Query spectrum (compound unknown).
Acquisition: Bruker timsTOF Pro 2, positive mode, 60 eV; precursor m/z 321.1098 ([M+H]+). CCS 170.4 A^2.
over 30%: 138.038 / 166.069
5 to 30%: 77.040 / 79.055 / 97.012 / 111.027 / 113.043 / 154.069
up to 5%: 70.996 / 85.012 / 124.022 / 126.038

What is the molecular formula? C16H20N2OS2. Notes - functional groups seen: amide; thiophene; thiazole. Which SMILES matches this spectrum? O=C(CCc1ccsc1)NCCc1nc2c(s1)CCCC2.
